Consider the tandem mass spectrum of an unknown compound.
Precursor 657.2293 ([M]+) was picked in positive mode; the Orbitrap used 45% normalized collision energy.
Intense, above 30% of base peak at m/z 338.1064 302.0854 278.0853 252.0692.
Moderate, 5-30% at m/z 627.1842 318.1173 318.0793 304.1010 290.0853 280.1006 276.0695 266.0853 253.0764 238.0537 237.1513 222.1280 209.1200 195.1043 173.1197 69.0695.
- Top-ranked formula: C33H41N2O8S2+
- Any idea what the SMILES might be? CCN1C(=CC=CC=CC2=[N+](CCCCCC(=O)O)c3ccc(S(=O)(=O)O)cc3C2(C)C)C(C)(C)c2cc(S(=O)(=O)O)ccc21
